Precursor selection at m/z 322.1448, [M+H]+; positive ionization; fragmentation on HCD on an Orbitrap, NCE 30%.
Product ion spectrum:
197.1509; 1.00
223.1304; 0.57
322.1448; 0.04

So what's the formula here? C13H19N7OS. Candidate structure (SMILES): CN(C)c1nc(CNC(=O)Nc2cccs2)nc(N(C)C)n1.
